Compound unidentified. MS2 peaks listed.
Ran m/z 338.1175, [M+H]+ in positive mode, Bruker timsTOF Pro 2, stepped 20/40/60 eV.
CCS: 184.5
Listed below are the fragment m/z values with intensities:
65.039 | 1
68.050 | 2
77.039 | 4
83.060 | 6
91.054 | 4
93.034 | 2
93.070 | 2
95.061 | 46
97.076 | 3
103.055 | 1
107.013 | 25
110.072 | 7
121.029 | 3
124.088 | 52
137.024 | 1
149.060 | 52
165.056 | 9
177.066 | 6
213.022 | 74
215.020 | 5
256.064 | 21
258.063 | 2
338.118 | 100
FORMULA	C15H19N3O4S
SMILES	S(=O)(=O)(c1ccc2c(c1)OCCCO2)N(C)Cc1cnn(C)c1
NAME	N-methyl-N-[(1-methyl-1H-pyrazol-4-yl)methyl]-3,4-dihydro-2H-1,5-benzodioxepine-7-sulfonamide
